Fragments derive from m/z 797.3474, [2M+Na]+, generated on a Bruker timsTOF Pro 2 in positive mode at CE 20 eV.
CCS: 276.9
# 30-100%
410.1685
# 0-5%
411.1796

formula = C20H25N3O5
fragments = 410.1685 C20H25N3NaO5+
